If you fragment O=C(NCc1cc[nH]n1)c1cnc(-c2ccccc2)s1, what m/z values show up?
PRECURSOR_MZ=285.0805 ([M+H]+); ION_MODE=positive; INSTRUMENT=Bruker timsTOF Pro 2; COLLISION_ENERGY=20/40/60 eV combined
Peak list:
strong (>30%): 160.0225 [C9H6NS+] 188.0172 [C10H6NOS+]
medium (5-30%): 81.0451 [C4H5N2+] 116.0499 162.0379 [C9H8NS+] 205.0436 [C10H9N2OS+] 285.0804 [C14H13N4OS+]
weak (<5%): 133.0113
